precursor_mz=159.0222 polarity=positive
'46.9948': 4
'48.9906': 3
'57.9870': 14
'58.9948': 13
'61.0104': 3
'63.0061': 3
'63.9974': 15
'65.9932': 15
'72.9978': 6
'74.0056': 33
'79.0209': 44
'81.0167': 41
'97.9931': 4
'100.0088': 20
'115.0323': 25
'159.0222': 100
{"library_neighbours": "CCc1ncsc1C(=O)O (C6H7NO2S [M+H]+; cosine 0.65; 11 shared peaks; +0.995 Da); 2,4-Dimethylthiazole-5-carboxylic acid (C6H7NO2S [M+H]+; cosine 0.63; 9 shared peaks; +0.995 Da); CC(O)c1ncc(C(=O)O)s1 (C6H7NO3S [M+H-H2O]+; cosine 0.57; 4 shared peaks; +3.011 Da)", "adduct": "[M+H]+", "neutral_mass": "158.0150", "candidate_formulas": "C5H6N2O2S (-0.5 ppm), C4H8ClFO3 (+2.0 ppm), C3H8FO4P (+3.2 ppm)", "formula": "C5H6N2O2S", "fragments": "115.0323 C4H7N2S+; 100.0088 C3H4N2S+; 97.9931 C3H2N2S+", "neutral_losses": "CO2 (carbon dioxide) to 115.0323", "smiles": "CNc1ncc(C(=O)O)s1", "instrument": "Orbitrap ID-X, MSn scans merged into one pseudo-MS2", "collision_energy": "stepped or merged NCE 20/40/45/60"}
